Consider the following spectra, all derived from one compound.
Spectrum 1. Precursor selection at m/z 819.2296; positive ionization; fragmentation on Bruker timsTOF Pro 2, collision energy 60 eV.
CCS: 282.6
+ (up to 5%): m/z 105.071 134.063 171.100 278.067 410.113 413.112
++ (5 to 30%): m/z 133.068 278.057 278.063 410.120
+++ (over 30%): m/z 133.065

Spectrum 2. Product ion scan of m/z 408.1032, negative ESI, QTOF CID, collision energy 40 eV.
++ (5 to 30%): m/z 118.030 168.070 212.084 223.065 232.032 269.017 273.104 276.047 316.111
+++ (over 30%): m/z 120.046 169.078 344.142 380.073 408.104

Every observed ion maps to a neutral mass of 409.1112 from 819.2296 as [2M+H]+; 409.1105 from 408.1032 as [M-H]-.
- What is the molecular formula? C21H19N3O4S
- Which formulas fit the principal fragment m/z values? from the [2M+H]+ precursor, 133.065 C9H9O+; 105.071 C8H9+
- Can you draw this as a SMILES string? O=C(NC1CCOc2ccccc21)c1ccc(S(=O)(=O)Nc2ccncc2)cc1
- What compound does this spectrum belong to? N-(3,4-dihydro-2H-1-benzopyran-4-yl)-4-[(pyridin-4-yl)sulfamoyl]benzamide
